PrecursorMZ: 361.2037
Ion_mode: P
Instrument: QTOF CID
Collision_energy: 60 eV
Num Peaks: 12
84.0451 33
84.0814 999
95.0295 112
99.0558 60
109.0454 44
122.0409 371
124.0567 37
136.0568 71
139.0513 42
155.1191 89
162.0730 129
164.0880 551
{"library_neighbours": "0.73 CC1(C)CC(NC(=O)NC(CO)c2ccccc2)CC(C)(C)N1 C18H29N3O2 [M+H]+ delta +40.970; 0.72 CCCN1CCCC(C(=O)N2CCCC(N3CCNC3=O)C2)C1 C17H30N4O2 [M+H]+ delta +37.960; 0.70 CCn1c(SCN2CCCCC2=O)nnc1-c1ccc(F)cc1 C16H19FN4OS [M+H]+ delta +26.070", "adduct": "[M+H]+", "formula": "C19H25FN4O2", "fragments": "164.0880 C10H11FN+; 122.0409 C7H5FN+; 84.0814 C5H10N+", "diagnostic_ions": "109.0454 = fluorobenzyl", "smiles": "O=C(NC1CCN(c2ccc(F)cc2)C1)NC1CCN(C2CCC2)C1=O"}
